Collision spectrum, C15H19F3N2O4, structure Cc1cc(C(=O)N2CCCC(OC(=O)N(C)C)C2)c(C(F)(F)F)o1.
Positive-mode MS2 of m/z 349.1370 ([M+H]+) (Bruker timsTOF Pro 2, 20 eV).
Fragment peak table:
1) 177.016 / 30 C7H4F3O2+
2) 240.084 / 33
3) 260.090 / 100 C12H13F3NO2+
4) 349.138 / 3 C15H20F3N2O4+
Ion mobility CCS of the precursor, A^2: 170.1
